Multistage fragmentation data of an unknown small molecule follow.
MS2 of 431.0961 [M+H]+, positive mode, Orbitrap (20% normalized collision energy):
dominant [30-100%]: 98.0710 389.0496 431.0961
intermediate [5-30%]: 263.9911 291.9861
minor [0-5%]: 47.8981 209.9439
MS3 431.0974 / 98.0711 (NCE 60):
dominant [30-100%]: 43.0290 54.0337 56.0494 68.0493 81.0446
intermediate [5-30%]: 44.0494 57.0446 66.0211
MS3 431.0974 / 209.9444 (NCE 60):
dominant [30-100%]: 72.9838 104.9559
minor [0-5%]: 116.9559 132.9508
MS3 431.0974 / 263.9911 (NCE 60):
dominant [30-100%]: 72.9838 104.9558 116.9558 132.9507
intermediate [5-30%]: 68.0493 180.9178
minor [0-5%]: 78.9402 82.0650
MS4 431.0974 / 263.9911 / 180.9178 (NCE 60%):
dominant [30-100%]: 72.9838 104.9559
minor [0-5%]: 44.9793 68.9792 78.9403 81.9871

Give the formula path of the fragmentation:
C17H24ClN4O3S2+, minus C13H16ClNO3S2 gives C4H8N3+
C17H24ClN4O3S2+, minus C12H19N3O gives C5H5ClNO2S2+
C17H24ClN4O3S2+, minus C8H13N3O gives C9H11ClNO2S2+, minus C5H9N gives C4H2ClO2S2+
- Molecular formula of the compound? C17H23ClN4O3S2
- Which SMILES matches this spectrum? c1cc(S(=O)(=O)N2CCC(C(=O)Nc3cc(C)nn3C(C)C)CC2)sc1Cl
